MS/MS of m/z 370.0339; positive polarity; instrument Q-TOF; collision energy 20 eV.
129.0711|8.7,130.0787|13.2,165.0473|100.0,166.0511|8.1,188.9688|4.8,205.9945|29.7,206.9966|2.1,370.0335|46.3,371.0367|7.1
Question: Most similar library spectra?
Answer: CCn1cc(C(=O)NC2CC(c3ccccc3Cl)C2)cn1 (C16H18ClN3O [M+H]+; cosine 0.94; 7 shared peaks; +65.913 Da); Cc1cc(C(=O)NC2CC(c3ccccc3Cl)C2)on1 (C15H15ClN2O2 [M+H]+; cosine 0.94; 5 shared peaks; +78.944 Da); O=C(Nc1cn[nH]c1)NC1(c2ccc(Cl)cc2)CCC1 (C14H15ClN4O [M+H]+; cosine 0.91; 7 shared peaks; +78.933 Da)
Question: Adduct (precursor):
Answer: [M+H]+
Question: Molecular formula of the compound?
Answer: C16H16ClNO3S2
Question: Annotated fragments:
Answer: 205.9945 C6H8NO3S2+; 188.9688 C6H5O3S2+; 165.0473 C10H10Cl+; 130.0787 C10H10+; 129.0711 C10H9+
Question: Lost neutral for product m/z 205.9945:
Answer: C10H9Cl
Question: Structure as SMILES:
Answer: CS(=O)(=O)c1ccc(C(=O)NC2CC(c3cccc(Cl)c3)C2)s1
